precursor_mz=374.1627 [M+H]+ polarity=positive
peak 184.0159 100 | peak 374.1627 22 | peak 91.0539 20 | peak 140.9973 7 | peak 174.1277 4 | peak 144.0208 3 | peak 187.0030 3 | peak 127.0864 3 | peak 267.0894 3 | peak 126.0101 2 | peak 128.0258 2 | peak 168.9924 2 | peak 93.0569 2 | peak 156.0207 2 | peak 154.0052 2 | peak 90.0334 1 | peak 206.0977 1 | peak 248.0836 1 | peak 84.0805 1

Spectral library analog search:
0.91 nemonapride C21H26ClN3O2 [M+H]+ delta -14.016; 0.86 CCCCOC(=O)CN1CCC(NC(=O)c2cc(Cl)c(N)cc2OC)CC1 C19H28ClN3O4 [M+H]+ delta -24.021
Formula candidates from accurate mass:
C15H29F2NO3S2 (-0.7 ppm), C20H24ClN3O2 (-0.8 ppm), C10H21F6N5O3 (+1.5 ppm), C14H24F4N3O2P (+3.2 ppm); 34 CHNOPSFCl formulas within 5 ppm
Molecular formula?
C20H24ClN3O2
Fragment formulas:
184.0159 C8H7ClNO2+; 174.1277 C12H16N+; 91.0539 C7H7+
What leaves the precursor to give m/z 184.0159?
C12H18N2
What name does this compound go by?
Clebopride
Give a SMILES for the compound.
COc1cc(N)c(Cl)cc1C(=O)NC1CCN(Cc2ccccc2)CC1
Which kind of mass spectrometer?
Orbitrap ID-X
Energy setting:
NCE 20/30/60 merged
